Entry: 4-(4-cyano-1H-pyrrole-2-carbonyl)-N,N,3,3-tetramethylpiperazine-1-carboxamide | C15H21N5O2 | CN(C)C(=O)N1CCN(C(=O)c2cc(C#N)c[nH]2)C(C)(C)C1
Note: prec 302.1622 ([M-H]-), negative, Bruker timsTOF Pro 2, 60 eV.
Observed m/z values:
[90.022, 0.26][C5H2N2-] [91.030, 1.00][C5H3N2-] [104.038, 0.07][C6H4N2-] [116.025, 0.09][C6H2N3-] [118.017, 0.03] [158.035, 0.03][C8H4N3O-] [160.052, 0.04][C8H6N3O-]
CCS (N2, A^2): 177.4
